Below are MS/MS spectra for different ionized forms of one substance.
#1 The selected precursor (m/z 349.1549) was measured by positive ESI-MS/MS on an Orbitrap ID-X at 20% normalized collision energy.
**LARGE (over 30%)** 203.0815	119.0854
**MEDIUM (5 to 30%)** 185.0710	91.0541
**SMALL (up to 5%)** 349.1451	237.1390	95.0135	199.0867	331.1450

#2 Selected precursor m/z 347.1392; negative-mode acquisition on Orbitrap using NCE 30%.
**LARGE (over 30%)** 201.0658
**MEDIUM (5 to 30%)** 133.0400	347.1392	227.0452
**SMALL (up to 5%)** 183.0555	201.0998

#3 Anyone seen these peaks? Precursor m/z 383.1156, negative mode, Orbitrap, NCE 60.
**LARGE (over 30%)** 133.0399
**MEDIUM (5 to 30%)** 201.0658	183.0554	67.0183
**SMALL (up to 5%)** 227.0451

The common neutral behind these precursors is 348.1476 from 349.1549 as [M+H]+; 348.1465 from 347.1392 as [M-H]-; 348.1462 from 383.1156 as [M+Cl]-.
1. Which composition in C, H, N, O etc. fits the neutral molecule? C21H20N2O3
2. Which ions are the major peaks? from the [M+H]+ precursor, 203.0815 C11H11N2O2+; 185.0710 C11H9N2O+; 119.0854 C9H11+; 91.0541 C7H7+
3. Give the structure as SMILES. CCC(C(=O)Nc1ccccc1NC(=O)c1ccco1)c1ccccc1
4. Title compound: N-{2-[(2-phenylbutanoyl)amino]phenyl}-2-furamide
